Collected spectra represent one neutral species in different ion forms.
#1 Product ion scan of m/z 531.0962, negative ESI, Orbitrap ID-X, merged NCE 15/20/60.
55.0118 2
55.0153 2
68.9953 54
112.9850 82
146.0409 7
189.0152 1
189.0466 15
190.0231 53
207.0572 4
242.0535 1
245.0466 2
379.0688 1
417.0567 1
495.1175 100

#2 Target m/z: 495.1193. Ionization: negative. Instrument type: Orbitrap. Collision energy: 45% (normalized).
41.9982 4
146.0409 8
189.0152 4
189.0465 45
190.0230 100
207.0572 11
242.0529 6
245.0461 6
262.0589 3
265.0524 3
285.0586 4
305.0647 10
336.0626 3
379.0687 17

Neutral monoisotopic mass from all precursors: 496.1268 from 531.0962 as [M+Cl]-, 496.1266 from 495.1193 as [M-H]-.
Which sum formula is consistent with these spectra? C24H16F4N6O2
MS2 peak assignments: from the [M+Cl]- precursor, 495.1175 C24H15F4N6O2-; 190.0231 C6H3F3N3O-; 189.0466 C10H6FN2O-; 146.0409 C9H5FN-; 68.9953 CF3-
Best-matching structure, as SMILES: Cc1c(NC(=O)c2cc(C(N)=O)nc3cc(F)ccc23)c(C(F)(F)F)nn1Cc1ccc(C#N)cc1
